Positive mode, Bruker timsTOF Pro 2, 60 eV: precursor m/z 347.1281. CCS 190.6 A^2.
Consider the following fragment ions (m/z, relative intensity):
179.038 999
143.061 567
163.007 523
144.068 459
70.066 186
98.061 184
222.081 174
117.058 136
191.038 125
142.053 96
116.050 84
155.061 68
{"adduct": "[M+H]+", "formula": "C17H19ClN4O2", "groups": "amide; lactam; aniline nitrogen; nitrile; benzene ring; piperazine; aryl chloride", "smiles": "N#Cc1ccc(N2CCN(C(=O)C3CCC(=O)NC3)CC2)c(Cl)c1"}
